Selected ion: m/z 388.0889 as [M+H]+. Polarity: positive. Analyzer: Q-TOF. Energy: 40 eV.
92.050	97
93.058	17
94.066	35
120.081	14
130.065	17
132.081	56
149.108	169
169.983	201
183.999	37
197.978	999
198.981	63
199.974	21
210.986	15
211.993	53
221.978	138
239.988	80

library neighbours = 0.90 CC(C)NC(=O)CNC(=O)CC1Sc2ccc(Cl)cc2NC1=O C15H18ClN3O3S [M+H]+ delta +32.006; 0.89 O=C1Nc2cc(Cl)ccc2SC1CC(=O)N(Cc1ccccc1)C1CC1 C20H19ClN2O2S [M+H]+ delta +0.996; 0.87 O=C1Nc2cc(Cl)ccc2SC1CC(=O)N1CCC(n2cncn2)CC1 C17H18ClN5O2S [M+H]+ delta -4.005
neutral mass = 387.0808
candidate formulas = C19H18ClN3O2S (+2.1 ppm), C9H15F6N5O3S (+4.2 ppm), C12H14F5N5O2S (+7.2 ppm), C13H23ClNO8P (-8.7 ppm), C14H23Cl2NO7 (-9.1 ppm); 162 CHNOPSFCl formulas within 10 ppm
formula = C19H18ClN3O2S
fragments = 221.978 C10H5ClNOS+, 197.978 C8H5ClNOS+, 169.983 C7H5ClNS+, 149.108 C9H13N2+, 92.050 C6H6N+
smiles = O=C1Nc2cc(Cl)ccc2SC1CC(=O)N(Cc1cccnc1)C1CC1
